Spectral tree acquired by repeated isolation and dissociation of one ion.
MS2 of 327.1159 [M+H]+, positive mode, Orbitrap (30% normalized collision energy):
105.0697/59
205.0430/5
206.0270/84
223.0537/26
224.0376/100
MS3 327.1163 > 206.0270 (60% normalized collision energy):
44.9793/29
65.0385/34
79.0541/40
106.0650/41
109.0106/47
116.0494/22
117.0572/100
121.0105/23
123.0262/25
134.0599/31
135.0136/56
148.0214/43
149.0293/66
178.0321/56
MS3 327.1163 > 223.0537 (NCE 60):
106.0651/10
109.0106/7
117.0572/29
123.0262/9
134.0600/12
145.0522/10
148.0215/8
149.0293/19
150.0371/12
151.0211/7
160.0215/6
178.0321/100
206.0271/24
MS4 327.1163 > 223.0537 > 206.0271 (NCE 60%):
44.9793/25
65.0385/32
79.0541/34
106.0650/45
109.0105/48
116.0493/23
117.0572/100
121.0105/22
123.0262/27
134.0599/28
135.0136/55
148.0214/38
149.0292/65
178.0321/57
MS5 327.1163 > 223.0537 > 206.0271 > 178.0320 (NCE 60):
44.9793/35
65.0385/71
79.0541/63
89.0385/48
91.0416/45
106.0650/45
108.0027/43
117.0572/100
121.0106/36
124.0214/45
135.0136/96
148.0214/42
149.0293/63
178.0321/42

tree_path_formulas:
C18H19N2O2S+ -(C8H11N)-> C10H8NO2S+
C18H19N2O2S+ -(C8H8)-> C10H11N2O2S+ -(H3N)-> C10H8NO2S+ -(CO)-> C9H8NOS+
formula: C18H18N2O2S
smiles: c12c(C(=O)NC(C)c3ccccc3)c(C)sc1ccn(C)c2=O
name: 2,5-DIMETHYL-4-OXO-N-(1-PHENYLETHYL)-4H,5H-THIENO[3,2-C]PYRIDINE-3-CARBOXAMIDE
